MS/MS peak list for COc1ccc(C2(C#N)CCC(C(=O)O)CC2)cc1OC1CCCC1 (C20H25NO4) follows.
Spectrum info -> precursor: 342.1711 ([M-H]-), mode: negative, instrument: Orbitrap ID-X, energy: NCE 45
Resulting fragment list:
342.1695 5 C20H24NO4-
283.1572 6 C18H21NO2-
230.1179 6 C14H16NO2-
228.1022 7 C14H14NO2-
215.0945 17 C13H13NO2-
214.0868 100 C13H12NO2-
188.0836 6 C12H12O2-
170.0974 3 C12H12N-
